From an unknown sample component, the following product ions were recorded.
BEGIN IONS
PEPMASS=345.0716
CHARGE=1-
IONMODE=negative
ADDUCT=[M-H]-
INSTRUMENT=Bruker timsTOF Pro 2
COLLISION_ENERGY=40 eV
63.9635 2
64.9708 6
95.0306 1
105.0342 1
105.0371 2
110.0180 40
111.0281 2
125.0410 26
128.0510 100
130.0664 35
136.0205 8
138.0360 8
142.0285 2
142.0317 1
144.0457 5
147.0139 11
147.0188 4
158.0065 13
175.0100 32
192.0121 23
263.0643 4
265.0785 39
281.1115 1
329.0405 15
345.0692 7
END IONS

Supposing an [M-H]- ion, M works out to 345.0716 + 1.0073 = 346.0789 Da.
109 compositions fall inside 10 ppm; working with C17H15FN2O3S (+0.4 ppm; RDBE 11).
Formulas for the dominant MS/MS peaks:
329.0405 C16H10FN2O3S-, loss of CH4
192.0121 C9H6NO2S-, loss of C8H8FNO
175.0100 C9H5NOS-, loss of C8H9FNO2
130.0664 C9H8N-, loss of C8H6FNO3S
128.0510 C9H6N-, loss of C8H8FNO3S
125.0410 C7H6FO-, loss of C10H8N2O2S
110.0180 C6H3FO-, loss of C11H11N2O2S
Explained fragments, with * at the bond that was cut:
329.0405 *Oc1cc(F)cc(CNS(=O)(=O)c2cnc3ccccc3c2)c1
192.0121 *S(=O)(=O)c1cnc2ccccc2c1
130.0664 *c1cnc2ccccc2c1
128.0510 *c1cnc2ccccc2c1
Output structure COc1cc(F)cc(CNS(=O)(=O)c2cnc3ccccc3c2)c1, formula C17H15FN2O3S.
